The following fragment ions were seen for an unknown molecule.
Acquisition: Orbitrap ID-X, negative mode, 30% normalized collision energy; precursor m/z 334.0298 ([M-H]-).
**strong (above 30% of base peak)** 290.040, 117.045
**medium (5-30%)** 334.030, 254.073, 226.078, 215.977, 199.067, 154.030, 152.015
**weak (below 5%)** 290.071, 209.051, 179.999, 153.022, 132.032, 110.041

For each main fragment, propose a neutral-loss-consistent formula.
290.040 C13H9FN3O2S-; 179.999 C7H4N2O2S-; 117.045 C7H5N2-
Interpret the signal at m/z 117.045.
C7H5N2-
What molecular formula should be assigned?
C14H10FN3O4S
Propose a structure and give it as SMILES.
O=C(O)c1cc(F)ccc1NS(=O)(=O)c1c[nH]c2ncccc12
